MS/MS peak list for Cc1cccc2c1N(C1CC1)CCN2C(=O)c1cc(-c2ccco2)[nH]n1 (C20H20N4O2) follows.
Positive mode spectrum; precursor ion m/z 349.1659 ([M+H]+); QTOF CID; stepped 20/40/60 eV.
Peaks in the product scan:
#Peak m/z	relative abundance	Ion
77.0387	104	C6H5+
105.0361	182
106.0290	160	C6H4NO+
131.0688	54
132.0755	48
133.0402	48	C7H5N2O+
144.0784	43
145.0766	82	C9H9N2+
146.0839	59	C9H10N2+
147.0923	69	C9H11N2+
148.0993	43	C9H12N2+
158.0901	50
159.0923	289	C10H11N2+
161.0353	999	C8H5N2O2+
173.1080	320	C11H13N2+
187.1236	96	C12H15N2+
188.1311	86	C12H16N2+
189.1391	153	C12H17N2+
201.0664	62
349.1664	799	C20H21N4O2+
